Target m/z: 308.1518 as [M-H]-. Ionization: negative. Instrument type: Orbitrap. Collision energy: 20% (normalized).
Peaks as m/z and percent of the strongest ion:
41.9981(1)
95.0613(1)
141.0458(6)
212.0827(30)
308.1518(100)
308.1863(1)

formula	C17H19N5O
smiles	Cc1cc(C)n(CCC(=O)NN=Cc2c[nH]c3ccccc23)n1
